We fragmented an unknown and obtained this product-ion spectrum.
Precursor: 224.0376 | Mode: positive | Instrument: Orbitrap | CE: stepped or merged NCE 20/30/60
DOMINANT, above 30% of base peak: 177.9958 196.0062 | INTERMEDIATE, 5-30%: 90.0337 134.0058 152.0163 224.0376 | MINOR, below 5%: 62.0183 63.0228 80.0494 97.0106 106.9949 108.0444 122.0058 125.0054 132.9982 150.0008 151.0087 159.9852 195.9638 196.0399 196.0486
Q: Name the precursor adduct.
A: [M+H]+
Q: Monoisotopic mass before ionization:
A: 223.0303
Q: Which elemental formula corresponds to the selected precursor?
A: C10H10NO3S+
Q: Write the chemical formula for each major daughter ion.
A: 196.0062 C8H6NO3S+, 177.9958 C8H4NO2S+, 134.0058 C7H4NS+
Q: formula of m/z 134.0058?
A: C7H4NS+
Q: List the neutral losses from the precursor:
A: C2H4 (ethylene) to 196.0062, C2H6O (ethanol) to 177.9958
Q: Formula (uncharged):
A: C10H9NO3S
Q: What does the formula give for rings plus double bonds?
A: 7
Q: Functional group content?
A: carboxylic acid, pyridine, thiophene
Q: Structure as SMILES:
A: CCOc1ccnc2sc(C(=O)O)cc12
